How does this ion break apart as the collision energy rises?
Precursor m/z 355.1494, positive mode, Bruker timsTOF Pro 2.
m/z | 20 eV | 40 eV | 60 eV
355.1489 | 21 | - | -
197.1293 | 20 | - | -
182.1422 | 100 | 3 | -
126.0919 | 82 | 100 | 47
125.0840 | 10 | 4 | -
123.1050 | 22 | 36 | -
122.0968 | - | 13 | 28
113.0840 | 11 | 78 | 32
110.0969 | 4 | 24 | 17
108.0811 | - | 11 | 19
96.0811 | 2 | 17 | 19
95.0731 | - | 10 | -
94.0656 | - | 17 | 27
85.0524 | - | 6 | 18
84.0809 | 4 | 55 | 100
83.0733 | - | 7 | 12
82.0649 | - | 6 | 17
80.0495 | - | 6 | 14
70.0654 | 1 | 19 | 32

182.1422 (C10H18N2O+) dominates at low energy and 84.0809 (C5H10N+) at high energy.
adduct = [M+H]+
fragments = 182.1422 C10H18N2O+; 126.0919 C7H12NO+; 125.0840 C7H11NO+; 123.1050 C8H13N+; 122.0968 C8H12N+; 113.0840 C6H11NO+; 110.0969 C7H12N+; 108.0811 C7H10N+
formula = C17H23FN2O3S
smiles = CC(=O)N(CC1CCCN1S(=O)(=O)c1ccc(C)cc1F)C1CC1
name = N-cyclopropyl-N-{[1-(2-fluoro-4-methylbenzenesulfonyl)pyrrolidin-2-yl]methyl}acetamide
